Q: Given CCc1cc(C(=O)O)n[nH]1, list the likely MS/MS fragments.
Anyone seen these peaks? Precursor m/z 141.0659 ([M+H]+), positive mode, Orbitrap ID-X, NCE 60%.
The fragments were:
<peaks>
40.0180 : 4
41.0384 : 10
42.0337 : 4
53.0019 : 57
54.0336 : 7
55.0176 : 4
55.0288 : 8
65.0382 : 13
67.0287 : 100 (C3H3N2+)
68.0491 : 20
79.0287 : 3 (C4H3N2+)
80.0365 : 15 (C4H4N2+)
108.0314 : 7 (C5H4N2O+)
123.0549 : 12 (C6H7N2O+)
126.0420 : 24 (C5H6N2O2+)
141.0655 : 79 (C6H9N2O2+)
</peaks>
